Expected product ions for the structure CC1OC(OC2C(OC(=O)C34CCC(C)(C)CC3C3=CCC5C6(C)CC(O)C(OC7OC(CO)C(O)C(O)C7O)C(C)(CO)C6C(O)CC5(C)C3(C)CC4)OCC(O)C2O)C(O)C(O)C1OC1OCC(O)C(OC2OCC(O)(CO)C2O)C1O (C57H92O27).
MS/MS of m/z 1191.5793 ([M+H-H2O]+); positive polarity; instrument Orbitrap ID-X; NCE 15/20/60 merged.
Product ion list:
(83.0489, 32.1)
(85.0282, 38.4)
(97.0283, 35.7)
(107.0853, 31.4)
(111.0438, 36.1)
(243.0861, 53.9)
(265.0919, 34.1)
(279.1078, 82.6)
(451.3208, 60.4)
(469.3319, 100.0)
